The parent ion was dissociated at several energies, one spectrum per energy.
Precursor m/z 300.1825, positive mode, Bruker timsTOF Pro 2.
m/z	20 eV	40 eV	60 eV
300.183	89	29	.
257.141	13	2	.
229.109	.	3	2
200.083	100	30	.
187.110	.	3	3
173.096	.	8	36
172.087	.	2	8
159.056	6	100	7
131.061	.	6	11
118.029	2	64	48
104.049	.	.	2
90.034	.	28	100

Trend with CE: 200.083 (C11H10N3O+) dominant early, 90.034 (C6H4N+) dominant late.
The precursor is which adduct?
[M+H]+
Elemental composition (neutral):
C16H21N5O
What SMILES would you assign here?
c1cc(C(=O)N2CCCNCC2)ccc1-n1nc(C)nc1C
